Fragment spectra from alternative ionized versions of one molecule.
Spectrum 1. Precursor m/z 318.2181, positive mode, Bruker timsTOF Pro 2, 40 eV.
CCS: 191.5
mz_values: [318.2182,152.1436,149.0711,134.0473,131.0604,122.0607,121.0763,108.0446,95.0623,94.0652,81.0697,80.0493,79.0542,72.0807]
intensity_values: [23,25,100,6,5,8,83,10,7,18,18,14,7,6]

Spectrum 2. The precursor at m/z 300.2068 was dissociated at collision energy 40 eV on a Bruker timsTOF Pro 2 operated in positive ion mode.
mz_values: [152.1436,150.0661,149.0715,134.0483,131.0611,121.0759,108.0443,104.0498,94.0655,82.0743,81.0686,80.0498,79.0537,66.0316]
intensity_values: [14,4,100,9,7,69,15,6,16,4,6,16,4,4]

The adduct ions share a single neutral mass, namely 317.2108 from 318.2181 as [M+H]+; 317.2101 from 300.2068 as [M+H-H2O]+.
{"formula": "C18H27N3O2", "fragments": "from the [M+H-H2O]+ precursor, 149.0715 C8H9N2O+; 121.0759 C7H9N2+; 108.0443 C6H6NO+; 94.0655 C6H8N+; 80.0498 C5H6N+", "smiles": "Cn1cc(C2CC2C(=O)N2CC(C)(C)OC3(CCCC3)C2)cn1"}
